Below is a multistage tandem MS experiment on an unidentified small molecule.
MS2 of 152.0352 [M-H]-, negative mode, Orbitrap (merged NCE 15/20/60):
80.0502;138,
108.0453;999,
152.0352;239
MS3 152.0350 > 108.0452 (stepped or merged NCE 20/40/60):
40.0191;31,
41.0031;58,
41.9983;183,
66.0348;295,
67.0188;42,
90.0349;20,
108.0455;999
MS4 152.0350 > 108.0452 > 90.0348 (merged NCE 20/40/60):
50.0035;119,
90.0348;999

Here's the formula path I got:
C7H6NO3- -(CO2)-> C6H6NO- -(H2O)-> C6H4N-
{"formula": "C7H7NO3", "class": "Organoheterocyclic compounds > Pyridines and derivatives", "smiles": "Cc1cc(C(=O)O)cc(=O)[nH]1"}
